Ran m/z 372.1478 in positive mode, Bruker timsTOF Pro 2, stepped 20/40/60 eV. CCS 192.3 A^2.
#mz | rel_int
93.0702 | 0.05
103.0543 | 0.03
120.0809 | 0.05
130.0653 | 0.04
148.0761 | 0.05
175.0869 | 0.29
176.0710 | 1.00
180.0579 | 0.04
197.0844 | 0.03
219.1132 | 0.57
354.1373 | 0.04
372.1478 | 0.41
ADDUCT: [M+H]+
FORMULA: C20H22ClN3O2
SMILES: O=C(c1cc2c([nH]c1=O)CCCC2)N1CCNCC1c1cccc(Cl)c1
NAME: 3-[2-(3-chlorophenyl)piperazine-1-carbonyl]-1,2,5,6,7,8-hexahydroquinolin-2-one
